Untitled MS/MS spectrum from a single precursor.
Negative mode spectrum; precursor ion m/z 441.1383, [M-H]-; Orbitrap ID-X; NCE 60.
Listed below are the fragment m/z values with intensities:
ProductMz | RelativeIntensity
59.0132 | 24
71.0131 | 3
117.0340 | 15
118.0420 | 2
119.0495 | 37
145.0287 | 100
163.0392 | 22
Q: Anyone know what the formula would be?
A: C20H26O11
Q: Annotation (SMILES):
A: CC(=O)OCC(COC(=O)C=Cc1ccc(O)cc1)OC1OC(CO)C(O)C(O)C1O
Q: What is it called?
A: Regaloside B
